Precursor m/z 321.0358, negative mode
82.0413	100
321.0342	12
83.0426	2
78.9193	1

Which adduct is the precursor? [M-H]-. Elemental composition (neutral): C13H15BrN4O. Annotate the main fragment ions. 82.0413 C3H4N3-. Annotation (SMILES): Cc1cc(Br)cc(C(=O)NCCn2cnnc2C)c1. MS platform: Bruker timsTOF Pro 2. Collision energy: 20/40/60 eV combined. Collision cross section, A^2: 171.8.
